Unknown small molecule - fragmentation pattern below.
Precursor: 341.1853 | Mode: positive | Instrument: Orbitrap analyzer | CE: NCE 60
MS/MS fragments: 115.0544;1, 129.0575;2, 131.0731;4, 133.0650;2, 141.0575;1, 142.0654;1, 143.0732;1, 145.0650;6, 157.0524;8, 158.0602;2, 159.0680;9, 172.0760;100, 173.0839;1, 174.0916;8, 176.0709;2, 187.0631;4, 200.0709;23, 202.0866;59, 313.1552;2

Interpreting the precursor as [M+H]+ gives M = 341.1853 - 1.0073, i.e. 340.1780 Da.
Candidate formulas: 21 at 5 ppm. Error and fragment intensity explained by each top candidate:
C10H22F2N8O3 -0.8 ppm, 89%
C14H25N6O2P +1.1 ppm, 89%
C20H24N2O3 -2.0 ppm, 100%
C13H21FN8O2 +2.6 ppm, 89%
Assigned: C20H24N2O3; ppm error -2.0; rings + double bonds 10.
What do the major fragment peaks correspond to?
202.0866 C12H12NO2+, loss of C8H13NO
200.0709 C12H10NO2+, loss of C8H15NO
187.0631 C11H9NO2+, loss of C9H16NO
174.0916 C11H12NO+, loss of C9H13NO2
172.0760 C11H10NO+, loss of C9H15NO2
159.0680 C10H9NO+, loss of C10H16NO2
157.0524 C10H7NO+, loss of C10H18NO2
131.0731 C9H9N+, loss of C11H16NO3
Q: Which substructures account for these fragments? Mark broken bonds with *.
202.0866 *C(=O)c1cc2cc(OC)ccc2nc1C
200.0709 *C(=O)c1cc2cc(OC)ccc2nc1C
174.0916 *c1cc2cc(OC)ccc2nc1C
172.0760 *c1cc2cc(OC)ccc2nc1C
Taken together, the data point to COc1ccc2nc(C)c(C(=O)N3CCOCC4(CCC4)C3)cc2c1 (C20H24N2O3).
